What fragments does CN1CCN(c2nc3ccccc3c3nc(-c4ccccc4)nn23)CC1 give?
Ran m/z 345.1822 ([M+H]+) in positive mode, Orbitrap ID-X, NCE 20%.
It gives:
#1 m/z 84.080, rel 0.26, annotation C5H10N+
#2 m/z 85.076, rel 0.05, annotation C4H9N2+
#3 m/z 237.112, rel 0.53
#4 m/z 288.124, rel 0.75, annotation C17H14N5+
#5 m/z 302.140, rel 0.03, annotation C18H16N5+
#6 m/z 345.181, rel 1.00, annotation C20H21N6+
